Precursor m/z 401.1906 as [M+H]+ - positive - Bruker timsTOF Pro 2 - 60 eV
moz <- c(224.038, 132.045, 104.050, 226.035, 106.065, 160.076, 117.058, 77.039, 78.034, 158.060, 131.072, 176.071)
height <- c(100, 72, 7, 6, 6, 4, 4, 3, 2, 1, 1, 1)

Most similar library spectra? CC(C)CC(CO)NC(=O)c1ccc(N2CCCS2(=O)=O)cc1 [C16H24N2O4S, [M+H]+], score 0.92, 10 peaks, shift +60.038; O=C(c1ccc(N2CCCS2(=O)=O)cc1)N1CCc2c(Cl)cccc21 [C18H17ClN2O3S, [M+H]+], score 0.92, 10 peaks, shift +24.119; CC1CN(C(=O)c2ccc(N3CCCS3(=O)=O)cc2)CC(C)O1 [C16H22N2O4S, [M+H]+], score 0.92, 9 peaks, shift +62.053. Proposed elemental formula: C22H28N2O3S. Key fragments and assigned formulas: 224.038 C10H10NO3S+; 160.076 C10H10NO+; 132.045 C8H6NO+; 106.065 C7H8N+; 104.050 C7H6N+. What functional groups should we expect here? amide; aniline nitrogen; sulfonamide; benzene ring. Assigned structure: CC(C)c1cccc(C(C)C)c1NC(=O)c1ccc(N2CCCS2(=O)=O)cc1.
